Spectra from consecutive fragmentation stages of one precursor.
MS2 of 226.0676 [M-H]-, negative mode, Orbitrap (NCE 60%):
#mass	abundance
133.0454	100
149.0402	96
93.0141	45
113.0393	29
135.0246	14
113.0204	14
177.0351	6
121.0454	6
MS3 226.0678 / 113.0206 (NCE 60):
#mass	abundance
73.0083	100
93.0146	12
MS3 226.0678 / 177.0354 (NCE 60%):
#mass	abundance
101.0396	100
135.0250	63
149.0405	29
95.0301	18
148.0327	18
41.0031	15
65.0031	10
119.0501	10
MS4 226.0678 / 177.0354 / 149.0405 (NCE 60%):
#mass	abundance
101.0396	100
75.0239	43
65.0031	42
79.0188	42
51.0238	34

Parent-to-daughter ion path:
C11H10F2NO2-, minus C5H7NO2 gives C6H3F2-
C11H10F2NO2-, minus CH4FN gives C10H6FO2-, minus CO gives C9H6FO-
Assigned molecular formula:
C11H11F2NO2
Substance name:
(3S,4R)-4-(2,4-DIFLUOROPHENYL)PYRROLIDINE-3-CARBOXYLIC ACID
Annotated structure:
O=C(O)C1CNCC1c1ccc(F)cc1F
